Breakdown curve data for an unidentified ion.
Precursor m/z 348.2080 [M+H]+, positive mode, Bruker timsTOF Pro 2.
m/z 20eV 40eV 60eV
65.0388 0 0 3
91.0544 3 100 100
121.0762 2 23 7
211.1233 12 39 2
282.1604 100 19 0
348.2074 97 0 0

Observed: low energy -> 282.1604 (C17H20N3O+) base peak; high energy -> 91.0544 (C7H7+) base peak.
Fragments	282.1604 C17H20N3O+, 211.1233 C14H15N2+, 121.0762 C7H9N2+, 91.0544 C7H7+
Formula	C22H25N3O
Smiles	O=C(NC1CCCc2c1cnn2Cc1ccccc1)C1CC2C=CC1C2
